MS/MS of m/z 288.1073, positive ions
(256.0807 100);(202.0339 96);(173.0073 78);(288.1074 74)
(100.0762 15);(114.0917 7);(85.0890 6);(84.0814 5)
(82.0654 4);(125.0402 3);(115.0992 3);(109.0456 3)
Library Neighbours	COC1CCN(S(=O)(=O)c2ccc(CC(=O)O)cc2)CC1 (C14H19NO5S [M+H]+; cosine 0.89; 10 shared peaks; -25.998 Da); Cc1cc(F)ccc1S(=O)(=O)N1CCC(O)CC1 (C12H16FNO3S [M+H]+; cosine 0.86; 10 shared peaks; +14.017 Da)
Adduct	[M+H]+
Formula	C13H18FNO3S
Fragments	256.0807 C12H15FNO2S+; 202.0339 C8H9FNO2S+; 173.0073 C7H6FO2S+
Neutral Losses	CH4O (methanol) to 256.0807
Smiles	COC1CCN(S(=O)(=O)c2ccc(C)cc2F)CC1
Name	1-(2-fluoro-4-methylbenzenesulfonyl)-4-methoxypiperidine
Instrument	Bruker timsTOF Pro 2
Collision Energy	20 eV
Ccs	158.9
